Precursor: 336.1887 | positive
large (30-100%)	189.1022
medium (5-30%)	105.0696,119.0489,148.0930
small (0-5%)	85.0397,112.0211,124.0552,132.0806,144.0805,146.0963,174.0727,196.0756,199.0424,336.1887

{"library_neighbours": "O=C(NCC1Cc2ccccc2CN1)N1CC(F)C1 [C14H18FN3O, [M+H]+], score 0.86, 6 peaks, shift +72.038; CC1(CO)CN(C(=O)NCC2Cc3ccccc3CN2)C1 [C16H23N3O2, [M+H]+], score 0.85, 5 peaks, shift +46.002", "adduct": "[M+H]+", "formula": "C18H23F2N3O", "precursor_ion": "C18H24F2N3O+", "smiles": "O=C(NCC1Cc2ccccc2CN1)N1CCC2(CC1)CC2(F)F", "instrument": "Orbitrap ID-X", "collision_energy": "30% (normalized)"}
